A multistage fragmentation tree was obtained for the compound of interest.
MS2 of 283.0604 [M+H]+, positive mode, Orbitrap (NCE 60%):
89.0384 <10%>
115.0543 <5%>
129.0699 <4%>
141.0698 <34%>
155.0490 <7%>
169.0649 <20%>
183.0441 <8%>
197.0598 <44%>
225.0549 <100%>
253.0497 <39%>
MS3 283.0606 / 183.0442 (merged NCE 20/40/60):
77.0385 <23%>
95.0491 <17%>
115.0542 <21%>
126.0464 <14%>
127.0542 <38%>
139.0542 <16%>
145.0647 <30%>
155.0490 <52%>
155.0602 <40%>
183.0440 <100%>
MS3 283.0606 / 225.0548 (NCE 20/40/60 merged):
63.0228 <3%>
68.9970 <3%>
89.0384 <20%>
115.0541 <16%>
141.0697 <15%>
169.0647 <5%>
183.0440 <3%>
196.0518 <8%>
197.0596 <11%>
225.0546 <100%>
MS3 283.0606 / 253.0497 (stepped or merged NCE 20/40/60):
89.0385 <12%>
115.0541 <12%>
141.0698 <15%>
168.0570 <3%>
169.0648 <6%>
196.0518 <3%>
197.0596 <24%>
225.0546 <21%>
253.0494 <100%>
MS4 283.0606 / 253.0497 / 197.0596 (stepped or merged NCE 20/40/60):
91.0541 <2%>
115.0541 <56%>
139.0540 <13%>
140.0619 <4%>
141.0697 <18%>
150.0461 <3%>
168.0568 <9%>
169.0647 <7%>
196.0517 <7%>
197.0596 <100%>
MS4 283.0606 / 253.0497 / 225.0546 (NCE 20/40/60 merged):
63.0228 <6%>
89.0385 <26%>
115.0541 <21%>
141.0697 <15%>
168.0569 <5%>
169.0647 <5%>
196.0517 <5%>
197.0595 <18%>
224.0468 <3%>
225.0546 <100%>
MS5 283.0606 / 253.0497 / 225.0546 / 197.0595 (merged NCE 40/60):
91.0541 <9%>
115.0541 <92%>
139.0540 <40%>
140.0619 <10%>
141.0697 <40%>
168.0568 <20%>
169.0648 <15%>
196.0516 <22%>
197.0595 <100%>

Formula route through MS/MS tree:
C16H11O5+, minus C2H2O2 gives C14H9O3+
C16H11O5+, minus CH2O gives C15H9O4+, minus C2O2 gives C13H9O2+
C16H11O5+, minus CH2O gives C15H9O4+, minus CO gives C14H9O3+, minus CO gives C13H9O2+
{"formula": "C16H10O5", "class": "Phenylpropanoids and polyketides > Isoflavonoids", "smiles": "O=c1c(-c2ccc3c(c2)OCO3)coc2cc(O)ccc12", "name": "Pseudobaptigenin", "main_family": "Fabaceae"}
